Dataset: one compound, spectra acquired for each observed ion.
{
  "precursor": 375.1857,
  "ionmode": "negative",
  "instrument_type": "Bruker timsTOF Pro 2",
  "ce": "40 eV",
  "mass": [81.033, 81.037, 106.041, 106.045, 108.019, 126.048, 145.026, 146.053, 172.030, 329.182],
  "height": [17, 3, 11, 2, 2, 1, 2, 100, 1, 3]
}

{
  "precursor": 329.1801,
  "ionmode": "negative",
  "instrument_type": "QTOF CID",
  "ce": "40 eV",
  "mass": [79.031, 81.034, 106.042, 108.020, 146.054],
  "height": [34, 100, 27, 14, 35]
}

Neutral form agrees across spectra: 330.1875 from 375.1857 as [M+HCOO]-; 330.1874 from 329.1801 as [M-H]-.
Chemical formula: C15H24F2N4O2
Fragment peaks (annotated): from the [M-H]- precursor, 146.054 C5H6F2N3-; 108.020 C4H2N3O-; 81.034 C5H5O-
Putative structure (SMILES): COCCC1(CNC(=O)Nc2cnn(CC(F)F)c2)CCCC1
